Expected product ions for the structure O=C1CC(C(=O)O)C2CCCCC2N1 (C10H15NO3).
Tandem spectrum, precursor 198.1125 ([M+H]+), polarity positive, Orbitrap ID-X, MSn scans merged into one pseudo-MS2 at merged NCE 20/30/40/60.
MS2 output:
{"masses": [198.1124,180.1019,152.1069,67.0540,93.0697,135.0804,136.0756,79.0540,91.0540,81.0697,109.1011,55.0177,134.0963,95.0490],
 "heights": [100,90,65,37,29,24,23,21,21,19,16,11,11,9],
 "assignment": ["C10H16NO3+","C10H14NO2+","C9H14NO+","C5H7+","C7H9+","C9H11O+","C8H10NO+","C6H7+","C7H7+","C6H9+","C8H13+","C3H3O+","C9H12N+","C6H7O+"]}
